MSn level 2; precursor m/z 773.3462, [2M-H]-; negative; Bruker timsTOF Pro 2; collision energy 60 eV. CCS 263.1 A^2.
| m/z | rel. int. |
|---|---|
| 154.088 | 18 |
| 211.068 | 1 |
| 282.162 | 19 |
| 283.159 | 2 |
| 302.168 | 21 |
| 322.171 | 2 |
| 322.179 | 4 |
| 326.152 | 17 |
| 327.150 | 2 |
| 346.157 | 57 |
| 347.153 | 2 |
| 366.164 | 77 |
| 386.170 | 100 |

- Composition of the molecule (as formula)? C18H24F3N3O3
- Suggested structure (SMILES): Cc1nn(CC(F)(F)F)c(C)c1C(C)C(=O)N1CCCC2(CC2C(=O)O)C1
